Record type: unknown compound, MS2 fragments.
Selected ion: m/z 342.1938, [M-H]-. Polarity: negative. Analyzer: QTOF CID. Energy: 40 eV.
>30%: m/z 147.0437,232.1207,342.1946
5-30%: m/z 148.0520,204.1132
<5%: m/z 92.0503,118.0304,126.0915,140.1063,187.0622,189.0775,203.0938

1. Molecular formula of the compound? C18H25N5O2
2. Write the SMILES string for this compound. O=C(CC1CCCC1)N1CCN(Cc2cc(=O)n3nccc3[nH]2)CC1
3. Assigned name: 5-{[4-(2-cyclopentylacetyl)piperazin-1-yl]methyl}-4H,7H-pyrazolo[1,5-a]pyrimidin-7-one
